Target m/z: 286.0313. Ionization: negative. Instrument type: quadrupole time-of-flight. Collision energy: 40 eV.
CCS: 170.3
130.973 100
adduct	[M-H]-
neutral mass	287.0383
formula	C12H14ClNO3S
fragments	130.973 C5H4ClS-
rdbe	6
groups	carboxylic acid; amide; pyrrolidine; thiophene; aryl chloride
smiles	Cc1csc(C(=O)N2CC(C)C(C(=O)O)C2)c1Cl
